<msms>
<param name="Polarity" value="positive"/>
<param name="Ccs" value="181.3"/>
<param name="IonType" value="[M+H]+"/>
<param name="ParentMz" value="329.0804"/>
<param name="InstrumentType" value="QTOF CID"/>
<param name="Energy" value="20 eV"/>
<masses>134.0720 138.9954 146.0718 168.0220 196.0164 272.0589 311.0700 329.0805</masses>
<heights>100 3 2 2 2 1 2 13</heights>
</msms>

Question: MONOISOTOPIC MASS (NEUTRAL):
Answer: 328.0727
Question: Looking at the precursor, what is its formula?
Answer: C16H14ClN4O2+
Question: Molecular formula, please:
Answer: C16H13ClN4O2
Question: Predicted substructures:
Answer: amide; benzene ring; imidazole; aryl chloride
Question: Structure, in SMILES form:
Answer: O=C(CNC(=O)c1cccc(Cl)c1)Nc1nc2ccccc2[nH]1
